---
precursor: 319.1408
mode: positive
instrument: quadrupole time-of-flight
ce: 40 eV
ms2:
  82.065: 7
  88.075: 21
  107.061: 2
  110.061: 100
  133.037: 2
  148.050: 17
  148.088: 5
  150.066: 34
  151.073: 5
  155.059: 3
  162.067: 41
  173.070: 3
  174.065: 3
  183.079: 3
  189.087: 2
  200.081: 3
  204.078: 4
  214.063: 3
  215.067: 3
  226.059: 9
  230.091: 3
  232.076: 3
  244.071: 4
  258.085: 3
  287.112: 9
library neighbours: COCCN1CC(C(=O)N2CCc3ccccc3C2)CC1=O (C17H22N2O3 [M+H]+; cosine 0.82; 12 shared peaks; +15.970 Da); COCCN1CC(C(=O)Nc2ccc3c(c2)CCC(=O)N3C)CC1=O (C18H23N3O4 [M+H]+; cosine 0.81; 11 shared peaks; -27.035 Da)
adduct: [M+H]+
candidate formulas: C15H24ClFN2S (+0.8 ppm), C15H18N4O4 (+2.3 ppm), C13H26ClF2O2P (+2.6 ppm), C9H19N8O3P (+5.5 ppm), C10H24FN2O6P (-6.5 ppm); 44 CHNOPSFCl formulas within 10 ppm
formula: C15H18N4O4
smiles: COCCN1CC(C(=O)Nc2ccc3[nH]c(=O)[nH]c3c2)CC1=O
